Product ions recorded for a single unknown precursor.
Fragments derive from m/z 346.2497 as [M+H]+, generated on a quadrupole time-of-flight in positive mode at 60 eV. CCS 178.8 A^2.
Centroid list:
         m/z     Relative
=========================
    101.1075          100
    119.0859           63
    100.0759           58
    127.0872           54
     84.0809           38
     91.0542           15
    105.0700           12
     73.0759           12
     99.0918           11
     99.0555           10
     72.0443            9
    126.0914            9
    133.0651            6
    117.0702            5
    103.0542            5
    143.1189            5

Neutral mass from [M+H]+: 346.2497 - 1.0073 = 345.2424 Da.
14 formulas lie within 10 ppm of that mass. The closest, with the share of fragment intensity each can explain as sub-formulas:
C17H32FN3O3 -1.0 ppm, 74%
C20H31N3O2 +2.3 ppm, 100%
C13H28FN9O +6.8 ppm, 96%
Of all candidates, C20H31N3O2 explains the product ions best (+2.3 ppm, RDBE 7).
Fragment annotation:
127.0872 C6H11N2O+, loss of C14H21NO
101.1075 C5H13N2+, loss of C15H19NO2
100.0759 C5H10NO+, loss of C15H22N2O
91.0542 C7H7+, loss of C13H25N3O2
84.0809 C5H10N+, loss of C15H22N2O2
Which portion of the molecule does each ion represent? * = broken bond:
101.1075 *N1CCCN(*)CC1
Output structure CC(=O)N1CCCN(C(=O)NCC(C)(C)c2ccc(C)cc2C)CC1, formula C20H31N3O2.
